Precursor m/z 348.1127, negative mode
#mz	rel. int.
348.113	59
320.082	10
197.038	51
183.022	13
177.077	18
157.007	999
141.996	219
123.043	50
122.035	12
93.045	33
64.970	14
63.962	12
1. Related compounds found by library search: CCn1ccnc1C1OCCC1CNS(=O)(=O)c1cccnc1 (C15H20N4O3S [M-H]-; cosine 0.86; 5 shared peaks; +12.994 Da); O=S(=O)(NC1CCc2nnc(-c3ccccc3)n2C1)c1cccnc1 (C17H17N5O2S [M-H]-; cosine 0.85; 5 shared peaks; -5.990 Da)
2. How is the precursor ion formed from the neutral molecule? [M-H]-
3. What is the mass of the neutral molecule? 349.1209
4. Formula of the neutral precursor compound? C15H19N5O3S
5. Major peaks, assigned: 197.038 C8H9N2O2S-, 123.043 C5H5N3O-, 93.045 C5H5N2-
6. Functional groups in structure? sulfonamide, pyridine, pyrrolidine
7. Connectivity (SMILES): CCOc1nccnc1N1CCC(NS(=O)(=O)c2cccnc2)C1
8. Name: N-[1-(3-ETHOXYPYRAZIN-2-YL)PYRROLIDIN-3-YL]PYRIDINE-3-SULFONAMIDE
9. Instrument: Orbitrap ID-X
10. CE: 45% (normalized)
